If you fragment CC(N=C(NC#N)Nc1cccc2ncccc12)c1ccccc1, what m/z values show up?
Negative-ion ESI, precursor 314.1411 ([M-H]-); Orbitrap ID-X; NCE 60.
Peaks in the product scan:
+++ (30-100%): 41.0141 143.0609.
